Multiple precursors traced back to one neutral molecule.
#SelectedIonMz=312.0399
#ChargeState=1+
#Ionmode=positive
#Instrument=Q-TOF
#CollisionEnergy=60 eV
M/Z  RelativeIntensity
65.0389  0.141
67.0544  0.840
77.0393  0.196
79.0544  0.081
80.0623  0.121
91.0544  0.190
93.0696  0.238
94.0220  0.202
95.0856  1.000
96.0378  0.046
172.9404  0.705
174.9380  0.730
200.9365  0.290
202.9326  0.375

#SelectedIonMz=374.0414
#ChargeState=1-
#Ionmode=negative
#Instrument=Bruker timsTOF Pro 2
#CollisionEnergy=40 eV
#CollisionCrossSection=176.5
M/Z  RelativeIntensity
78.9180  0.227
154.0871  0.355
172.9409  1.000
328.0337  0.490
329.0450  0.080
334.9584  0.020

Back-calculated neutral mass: 329.0432 from 312.0399 as [M+H-H2O]+, 329.0432 from 374.0414 as [M+HCOO]-.
1. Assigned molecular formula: C14H17BrFNO2
2. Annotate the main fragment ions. from the [M+H-H2O]+ precursor, 200.9365 C7H3BrFO+, 172.9404 C6H3BrF+, 95.0856 C7H11+, 93.0696 C7H9+, 67.0544 C5H7+
3. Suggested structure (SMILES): CC1(O)CCC(NC(=O)c2ccc(Br)c(F)c2)CC1
